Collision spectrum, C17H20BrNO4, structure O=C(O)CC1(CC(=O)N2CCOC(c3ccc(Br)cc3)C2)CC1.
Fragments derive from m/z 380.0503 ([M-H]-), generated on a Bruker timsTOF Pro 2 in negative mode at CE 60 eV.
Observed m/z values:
over 30% | 78.920
5 to 30% | 95.052
CCS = 181.3
